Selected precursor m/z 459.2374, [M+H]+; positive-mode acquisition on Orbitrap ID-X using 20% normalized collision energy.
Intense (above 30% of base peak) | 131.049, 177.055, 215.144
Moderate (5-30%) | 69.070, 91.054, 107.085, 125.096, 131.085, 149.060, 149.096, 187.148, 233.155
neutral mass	458.2305
candidate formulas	C26H34O7 (-0.7 ppm), C14H32ClF5N8O (-1.4 ppm), C19H40ClN2O6P (-2.5 ppm); 76 CHNOPSFCl formulas within 5 ppm
formula	C26H34O7
fragments	233.155 C15H21O2+, 215.144 C15H19O+, 177.055 C10H9O3+, 131.049 C9H7O+, 91.054 C7H7+
diagnostic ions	69.070 = prenyl cation
rdbe	10
class	Fatty acids and conjugates
name	fumagillin
smiles	COC1C(OC(=O)C=CC=CC=CC=CC(=O)O)CCC2(CO2)C1C1(C)OC1CC=C(C)C
